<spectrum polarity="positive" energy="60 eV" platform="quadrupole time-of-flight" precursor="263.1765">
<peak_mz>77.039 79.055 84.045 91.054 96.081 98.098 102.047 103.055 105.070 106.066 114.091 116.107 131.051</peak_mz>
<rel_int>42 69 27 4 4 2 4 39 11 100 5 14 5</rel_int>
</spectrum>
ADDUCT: [M+H]+
FORMULA: C15H22N2O2
SMILES: CC1CN(C(=O)CC(N)c2ccccc2)C(C)CO1
